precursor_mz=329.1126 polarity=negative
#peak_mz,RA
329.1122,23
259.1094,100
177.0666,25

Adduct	[M-H]-
Candidate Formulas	C17H21ClF2O2 (+0.2 ppm), C15H17F3N2O3 (+2.3 ppm), C14H19FN2O6 (-8.6 ppm); 65 CHNOPSFCl formulas within 10 ppm
Formula	C15H17F3N2O3
Fragments	259.1094 C14H15N2O3-; 177.0666 C9H9N2O2-
Smiles	c1c(C(=O)N2CCC(O)(C(F)(F)F)CC2)cc(C2CC2)[nH]c1=O
Instrument	Bruker timsTOF Pro 2
Collision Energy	20 eV
Ccs	179.9
